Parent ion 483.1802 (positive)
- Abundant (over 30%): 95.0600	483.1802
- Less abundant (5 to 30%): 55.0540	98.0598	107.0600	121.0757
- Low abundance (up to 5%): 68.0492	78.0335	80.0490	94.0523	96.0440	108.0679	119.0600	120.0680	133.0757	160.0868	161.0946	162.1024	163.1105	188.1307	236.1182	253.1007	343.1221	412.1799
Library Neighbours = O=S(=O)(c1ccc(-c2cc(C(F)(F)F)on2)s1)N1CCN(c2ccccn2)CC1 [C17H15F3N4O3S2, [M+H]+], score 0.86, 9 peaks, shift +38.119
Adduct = [M+H]+
Candidate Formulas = C22H28ClFN4O5 (-0.6 ppm), C23H26N6O4S (-1.5 ppm), C16H32ClN8O3PS (-3.1 ppm), C25H28Cl2N6 (-4.8 ppm); 168 CHNOPSFCl formulas within 5 ppm
Formula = C23H26N6O4S
Groups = amide; sulfonamide; benzene ring; pyridine; piperazine; pyrrolidine
Smiles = Cc1ccc(-c2noc(C(=O)N3CCCC3)n2)cc1S(=O)(=O)N1CCN(c2ccccn2)CC1
Name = 1-{2-METHYL-5-[5-(PYRROLIDINE-1-CARBONYL)-1,2,4-OXADIAZOL-3-YL]BENZENESULFONYL}-4-(PYRIDIN-2-YL)PIPERAZINE
Instrument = Orbitrap ID-X
Collision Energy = NCE 20/45/60 merged
